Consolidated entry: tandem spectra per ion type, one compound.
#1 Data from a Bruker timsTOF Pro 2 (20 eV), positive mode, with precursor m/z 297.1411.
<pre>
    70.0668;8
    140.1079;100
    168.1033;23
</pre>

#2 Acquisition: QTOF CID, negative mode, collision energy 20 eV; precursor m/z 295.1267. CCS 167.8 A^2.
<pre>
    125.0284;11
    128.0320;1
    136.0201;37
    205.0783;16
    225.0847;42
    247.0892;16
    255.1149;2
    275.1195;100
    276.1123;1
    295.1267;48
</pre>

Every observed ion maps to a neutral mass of 296.1338 from 297.1411 as [M+H]+; 296.1340 from 295.1267 as [M-H]-.
Chemical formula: C15H18F2N2O2. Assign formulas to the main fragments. from the [M+H]+ precursor, 168.1033 C9H14NO2+, 140.1079 C8H14NO+, 70.0668 C4H8N+. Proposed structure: CC(C)C(=O)N1CCCC1C(=O)Nc1ccc(F)cc1F. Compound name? N-(2,4-difluorophenyl)-1-(2-methylpropanoyl)pyrrolidine-2-carboxamide.
